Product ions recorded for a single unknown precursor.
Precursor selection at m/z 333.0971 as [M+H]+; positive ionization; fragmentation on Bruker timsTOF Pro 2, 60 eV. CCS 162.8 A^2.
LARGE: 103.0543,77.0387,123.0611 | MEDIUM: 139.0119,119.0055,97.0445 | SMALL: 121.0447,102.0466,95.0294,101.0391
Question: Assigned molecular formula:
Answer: C13H12F4N4O2
Question: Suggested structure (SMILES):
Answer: O=C(NCCc1ccc(F)cc1)NCc1nc(C(F)(F)F)no1
